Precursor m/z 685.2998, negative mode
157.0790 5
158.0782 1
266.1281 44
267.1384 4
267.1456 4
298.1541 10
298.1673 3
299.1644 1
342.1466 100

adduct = [2M-H]-
neutral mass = 343.1532
formula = C18H21N3O4
smiles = COCC1(C(=O)O)CCN(C(=O)c2ccc3nc(C)c(C)nc3c2)C1
instrument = Bruker timsTOF Pro 2
collision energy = 40 eV
ccs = 250.3
